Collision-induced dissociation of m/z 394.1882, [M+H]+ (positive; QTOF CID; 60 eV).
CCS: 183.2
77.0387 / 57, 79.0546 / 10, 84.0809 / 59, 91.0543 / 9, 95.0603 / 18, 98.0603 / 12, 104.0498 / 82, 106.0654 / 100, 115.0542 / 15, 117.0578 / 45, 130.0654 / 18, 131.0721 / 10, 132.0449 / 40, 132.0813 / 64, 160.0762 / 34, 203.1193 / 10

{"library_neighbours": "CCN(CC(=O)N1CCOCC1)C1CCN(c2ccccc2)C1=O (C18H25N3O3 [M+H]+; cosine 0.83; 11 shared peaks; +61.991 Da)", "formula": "C21H23N5O3", "precursor_ion": "C21H24N5O3+", "smiles": "CCN(C(=O)c1cc(Cn2cc(C)cn2)on1)C1CCN(c2ccccc2)C1=O"}
